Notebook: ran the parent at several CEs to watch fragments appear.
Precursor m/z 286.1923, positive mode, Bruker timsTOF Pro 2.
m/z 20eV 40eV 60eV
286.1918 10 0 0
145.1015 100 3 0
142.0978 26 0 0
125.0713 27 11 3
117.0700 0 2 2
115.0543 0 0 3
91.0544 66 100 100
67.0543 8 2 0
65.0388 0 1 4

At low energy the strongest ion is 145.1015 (C11H13+), but at high energy 91.0544 (C7H7+) outgrows it.
Question: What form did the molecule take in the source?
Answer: [M+H]+
Question: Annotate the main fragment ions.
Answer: 145.1015 C11H13+, 142.0978 C6H12N3O+, 125.0713 C6H9N2O+, 91.0544 C7H7+
Question: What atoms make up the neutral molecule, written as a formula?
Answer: C17H23N3O
Question: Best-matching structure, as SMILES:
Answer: OC(CNC(c1ccccc1)C1CCC1)Cn1cccn1
